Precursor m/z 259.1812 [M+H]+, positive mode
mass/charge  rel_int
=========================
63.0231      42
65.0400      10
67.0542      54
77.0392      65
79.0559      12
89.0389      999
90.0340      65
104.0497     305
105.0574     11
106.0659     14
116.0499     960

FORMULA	C16H22N2O
FRAGMENTS	116.0499 C8H6N+, 104.0497 C7H6N+, 89.0389 C7H5+, 77.0392 C6H5+, 67.0542 C5H7+
GROUPS	tertiary amine, nitrile, benzene ring
SMILES	CC(C)N(Cc1ccc(C#N)cc1)C1CCOCC1
INSTRUMENT	Bruker timsTOF Pro 2
COLLISION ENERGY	60 eV
CCS	165.9
